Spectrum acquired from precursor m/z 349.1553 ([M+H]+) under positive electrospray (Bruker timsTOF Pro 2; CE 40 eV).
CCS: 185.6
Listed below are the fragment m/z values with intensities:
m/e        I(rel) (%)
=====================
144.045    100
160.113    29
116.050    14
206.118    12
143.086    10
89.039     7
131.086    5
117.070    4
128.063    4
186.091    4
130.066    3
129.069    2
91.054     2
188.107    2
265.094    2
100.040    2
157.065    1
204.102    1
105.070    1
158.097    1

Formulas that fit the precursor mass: C16H23F3N2OS (-0.8 ppm), C21H20N2O3 (+1.8 ppm), C9H17F5N8O (+10.0 ppm); 69 CHNOPSFCl formulas within 10 ppm. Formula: C21H20N2O3. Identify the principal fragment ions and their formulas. 206.118 C12H16NO2+, 160.113 C11H14N+, 144.045 C9H6NO+, 143.086 C11H11+, 116.050 C8H6N+. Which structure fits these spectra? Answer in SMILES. O=C(c1cc2ccccc2[nH]1)N1CCC(C(=O)O)(c2ccccc2)CC1.
